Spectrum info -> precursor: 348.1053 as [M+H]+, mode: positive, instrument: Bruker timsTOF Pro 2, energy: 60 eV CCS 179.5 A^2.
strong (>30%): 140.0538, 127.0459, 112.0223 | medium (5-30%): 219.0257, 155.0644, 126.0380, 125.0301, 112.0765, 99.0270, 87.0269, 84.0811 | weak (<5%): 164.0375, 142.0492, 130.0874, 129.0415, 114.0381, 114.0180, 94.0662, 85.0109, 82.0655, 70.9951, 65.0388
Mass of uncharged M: 347.0973. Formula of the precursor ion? C13H22N3O4S2+. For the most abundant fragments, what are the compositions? 140.0538 C7H10NS+; 127.0459 C6H9NS+; 126.0380 C6H8NS+; 125.0301 C6H7NS+; 112.0223 C5H6NS+. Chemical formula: C13H21N3O4S2. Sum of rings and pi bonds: 5. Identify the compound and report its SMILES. CCc1cnc(CCNS(=O)(=O)N2CCC(C(=O)O)CC2)s1.
